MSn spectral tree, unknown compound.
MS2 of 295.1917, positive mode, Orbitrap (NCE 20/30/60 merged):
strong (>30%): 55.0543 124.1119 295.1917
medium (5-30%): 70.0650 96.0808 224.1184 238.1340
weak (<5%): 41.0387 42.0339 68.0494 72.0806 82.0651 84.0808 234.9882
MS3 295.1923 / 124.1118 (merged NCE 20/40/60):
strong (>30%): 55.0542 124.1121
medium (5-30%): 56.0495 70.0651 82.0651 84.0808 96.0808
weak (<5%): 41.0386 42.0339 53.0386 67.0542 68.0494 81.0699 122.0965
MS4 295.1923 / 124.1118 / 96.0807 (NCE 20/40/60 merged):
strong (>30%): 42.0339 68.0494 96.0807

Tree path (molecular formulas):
C18H23N4+, minus C10H9N3 gives C8H14N+, minus C2H4 gives C6H10N+
ADDUCT: [M+H]+
FORMULA: C18H22N4
SMILES: c1ccc(-c2cnc(NC3CCN(C4CC4)CC3)cn2)cc1
